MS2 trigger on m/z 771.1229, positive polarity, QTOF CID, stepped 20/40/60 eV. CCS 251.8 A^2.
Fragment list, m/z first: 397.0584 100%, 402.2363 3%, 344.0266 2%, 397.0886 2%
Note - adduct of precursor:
[2M+Na]+
Which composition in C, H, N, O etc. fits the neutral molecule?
C16H14N4O5S
